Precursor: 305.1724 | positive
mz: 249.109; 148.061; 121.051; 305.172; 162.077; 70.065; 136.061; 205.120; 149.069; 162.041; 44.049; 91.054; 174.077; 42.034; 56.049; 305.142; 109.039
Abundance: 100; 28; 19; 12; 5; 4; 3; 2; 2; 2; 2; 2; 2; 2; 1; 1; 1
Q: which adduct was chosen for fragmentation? [M+H]+. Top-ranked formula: C14H20N6O2. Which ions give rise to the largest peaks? 249.109 C10H13N6O2+; 162.077 C7H8N5+; 148.061 C6H6N5+; 121.051 C5H5N4+; 70.065 C4H8N+. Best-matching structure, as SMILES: CN(C(=O)OC(C)(C)C)C1CN(c2ccc3nncn3n2)C1. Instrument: Orbitrap ID-X. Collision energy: merged NCE 15/20/60.
